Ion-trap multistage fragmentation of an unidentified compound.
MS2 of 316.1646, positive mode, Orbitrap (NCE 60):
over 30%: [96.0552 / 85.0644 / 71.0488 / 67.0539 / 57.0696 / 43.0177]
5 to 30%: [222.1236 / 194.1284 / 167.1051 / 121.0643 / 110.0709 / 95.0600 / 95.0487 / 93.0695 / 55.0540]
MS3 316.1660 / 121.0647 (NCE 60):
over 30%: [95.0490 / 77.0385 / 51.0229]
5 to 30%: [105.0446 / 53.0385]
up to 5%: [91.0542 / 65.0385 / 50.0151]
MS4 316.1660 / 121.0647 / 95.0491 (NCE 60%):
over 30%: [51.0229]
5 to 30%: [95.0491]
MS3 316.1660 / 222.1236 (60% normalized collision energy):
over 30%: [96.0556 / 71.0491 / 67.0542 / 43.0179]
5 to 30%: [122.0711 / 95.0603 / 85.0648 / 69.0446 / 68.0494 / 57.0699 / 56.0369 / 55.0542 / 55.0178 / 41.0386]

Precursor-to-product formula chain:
C17H22N3O3+, minus C9H13N3O2 gives C8H9O+, minus C2H2 gives C6H7O+
C17H22N3O3+, minus C6H6O gives C11H16N3O2+
Adduct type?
[M+H]+
What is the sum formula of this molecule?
C17H21N3O3
Can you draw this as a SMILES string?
CC(Oc1ccccc1)C(=O)Nc1cnn(CC2CCCO2)c1
